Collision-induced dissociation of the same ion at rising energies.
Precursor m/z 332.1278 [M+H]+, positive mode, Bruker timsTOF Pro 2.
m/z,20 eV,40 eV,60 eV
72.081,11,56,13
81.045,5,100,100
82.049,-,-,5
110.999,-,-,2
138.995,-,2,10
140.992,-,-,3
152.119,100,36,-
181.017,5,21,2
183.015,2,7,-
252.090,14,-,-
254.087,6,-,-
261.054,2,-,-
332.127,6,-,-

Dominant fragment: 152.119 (C8H14N3+) at low energy, 81.045 (C4H5N2+) at high energy.
Which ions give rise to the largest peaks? 252.090 C12H15ClN3O+, 181.017 C8H6ClN2O+, 152.119 C8H14N3+, 81.045 C4H5N2+, 72.081 C4H10N+. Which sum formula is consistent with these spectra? C16H18ClN5O. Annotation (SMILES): CC(C)N(Cc1c[nH]cn1)Cc1nnc(-c2ccccc2Cl)o1.
